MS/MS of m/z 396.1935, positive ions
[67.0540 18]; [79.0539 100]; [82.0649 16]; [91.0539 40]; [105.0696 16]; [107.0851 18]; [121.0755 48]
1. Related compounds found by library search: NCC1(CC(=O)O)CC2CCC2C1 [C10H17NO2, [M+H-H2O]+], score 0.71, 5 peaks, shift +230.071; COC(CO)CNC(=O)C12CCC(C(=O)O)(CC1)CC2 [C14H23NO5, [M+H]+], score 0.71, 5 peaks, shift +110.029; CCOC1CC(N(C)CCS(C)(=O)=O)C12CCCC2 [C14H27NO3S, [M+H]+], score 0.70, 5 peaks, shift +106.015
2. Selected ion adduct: [M+H]+
3. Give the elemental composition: C19H29N3O4S
4. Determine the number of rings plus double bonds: 7
5. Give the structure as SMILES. CCS(=O)(=O)Nc1ccc(NC(=O)NC2C(C)C(OC)C23CCC3)cc1C
6. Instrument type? Orbitrap ID-X
7. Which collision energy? NCE 60%
